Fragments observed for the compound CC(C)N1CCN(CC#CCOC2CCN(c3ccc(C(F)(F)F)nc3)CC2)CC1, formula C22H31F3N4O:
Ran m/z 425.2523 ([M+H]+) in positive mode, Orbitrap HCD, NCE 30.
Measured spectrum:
peak 105.0695 / 4.5 C8H9+
peak 126.1145 / 100.0 C7H14N2+
peak 134.0833 / 2.0 C8H10N2+
peak 141.1380 / 4.7 C8H17N2+
peak 175.1226 / 6.8 C11H15N2+
peak 177.1381 / 16.2 C11H17N2+
peak 191.0969 / 2.7 C11H12FN2+
peak 209.0881 / 12.1 C11H11F2N2+
peak 211.1037 / 2.3 C11H13F2N2+
peak 225.0907 / 13.5
peak 235.1804 / 2.4 C14H23N2O+
peak 263.0568 / 2.3
peak 343.1924 / 4.2 C19H24FN4O+
peak 365.2330 / 45.8 C22H29N4O+
peak 405.2453 / 12.5 C22H31F2N4O+
peak 425.2519 / 20.4 C22H32F3N4O+
